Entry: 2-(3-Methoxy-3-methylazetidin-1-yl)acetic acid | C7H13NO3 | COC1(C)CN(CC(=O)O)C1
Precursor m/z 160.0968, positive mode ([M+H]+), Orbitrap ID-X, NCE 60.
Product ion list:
-----
41.0384;8.4 (C3H5+)
42.0337;100.0 (C2H4N+)
44.0493;14.3 (C2H6N+)
45.0333;29.4 (C2H5O+)
55.0540;14.9 (C4H7+)
68.0491;8.2 (C4H6N+)
70.0648;64.3 (C4H8N+)
82.0648;24.5 (C5H8N+)
86.0032;20.1
-----
